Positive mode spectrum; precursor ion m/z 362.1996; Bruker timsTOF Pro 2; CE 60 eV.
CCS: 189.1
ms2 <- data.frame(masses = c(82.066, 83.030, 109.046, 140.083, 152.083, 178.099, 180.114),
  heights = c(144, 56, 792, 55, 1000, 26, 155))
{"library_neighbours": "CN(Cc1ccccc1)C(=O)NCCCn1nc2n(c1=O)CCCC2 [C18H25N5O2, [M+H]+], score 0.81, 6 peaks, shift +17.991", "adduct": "[M+H]+", "formula": "C18H24FN5O2", "diagnostic_ions": "109.046 = fluorobenzyl", "smiles": "CN(Cc1ccc(F)cc1)C(=O)NCCCn1nc2n(c1=O)CCCC2"}
